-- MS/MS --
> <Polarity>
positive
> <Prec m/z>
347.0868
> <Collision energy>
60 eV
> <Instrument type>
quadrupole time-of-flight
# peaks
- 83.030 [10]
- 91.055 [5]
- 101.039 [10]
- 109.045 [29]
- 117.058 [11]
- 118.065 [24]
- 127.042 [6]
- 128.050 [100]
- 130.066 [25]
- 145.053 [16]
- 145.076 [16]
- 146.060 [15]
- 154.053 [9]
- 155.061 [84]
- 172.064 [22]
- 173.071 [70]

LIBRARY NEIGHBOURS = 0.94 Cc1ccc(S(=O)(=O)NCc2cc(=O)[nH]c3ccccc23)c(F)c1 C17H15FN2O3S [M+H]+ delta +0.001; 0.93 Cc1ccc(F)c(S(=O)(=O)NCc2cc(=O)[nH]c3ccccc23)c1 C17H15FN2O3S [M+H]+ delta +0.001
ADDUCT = [M+H]+
FORMULA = C17H15FN2O3S
GROUPS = sulfonamide, benzene ring, pyridine, aryl fluoride
SMILES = Cc1cc(F)ccc1S(=O)(=O)NCc1cc(=O)[nH]c2ccccc12
NAME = 4-fluoro-2-methyl-N-[(2-oxo-1,2-dihydroquinolin-4-yl)methyl]benzene-1-sulfonamide
